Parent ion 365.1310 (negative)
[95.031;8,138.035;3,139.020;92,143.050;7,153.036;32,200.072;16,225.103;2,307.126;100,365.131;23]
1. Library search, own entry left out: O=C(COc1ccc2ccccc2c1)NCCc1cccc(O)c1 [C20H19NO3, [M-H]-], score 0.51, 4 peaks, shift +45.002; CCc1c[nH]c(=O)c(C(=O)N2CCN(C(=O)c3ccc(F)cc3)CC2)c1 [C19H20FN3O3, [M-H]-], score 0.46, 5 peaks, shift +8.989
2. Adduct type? [M-H]-
3. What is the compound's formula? C21H19FN2O3
4. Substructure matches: amide; benzene ring; aryl fluoride
5. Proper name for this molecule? N-{2-[(4-fluorophenyl)formamido]ethyl}-2-(naphthalen-2-yloxy)acetamide
6. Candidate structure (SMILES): O=C(COc1ccc2ccccc2c1)NCCNC(=O)c1ccc(F)cc1
7. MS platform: Bruker timsTOF Pro 2
8. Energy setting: 20 eV
9. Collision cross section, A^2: 178.3
